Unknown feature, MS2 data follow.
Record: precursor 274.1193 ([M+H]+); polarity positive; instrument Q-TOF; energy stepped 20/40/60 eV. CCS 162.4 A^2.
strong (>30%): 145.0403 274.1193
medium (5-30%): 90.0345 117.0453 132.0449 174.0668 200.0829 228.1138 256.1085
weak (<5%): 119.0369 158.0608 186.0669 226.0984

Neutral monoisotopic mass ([M+H]+): 274.1193 - 1.0073 = 273.1120 Da
Within 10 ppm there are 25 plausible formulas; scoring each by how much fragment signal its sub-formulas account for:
C6H17ClFN7O2 +1.4 ppm, 78%
C14H15N3O3 +2.5 ppm, 100%
C10H19F3NO2P +5.4 ppm, 18%
C9H16ClN7O +5.6 ppm, 30%
C8H16N7O2P +6.3 ppm, 71%
best_formula=C14H15N3O3 ppm_error=+2.5 rdbe=9
Product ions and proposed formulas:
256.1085 C14H14N3O2+, loss of water (H2O)
228.1138 C13H14N3O+, loss of formic acid (or H2O + CO) (CH2O2)
200.0829 C11H10N3O+, loss of C3H6O2
174.0668 C9H8N3O+, loss of C5H8O2
145.0403 C8H5N2O+, loss of C6H11NO2
117.0453 C7H5N2+, loss of C7H11NO3
90.0345 C6H4N+, loss of C8H12N2O3
All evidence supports C14H15N3O3 with the connectivity O=C(O)C1CCN(c2nc3ccccc3c(=O)[nH]2)CC1.
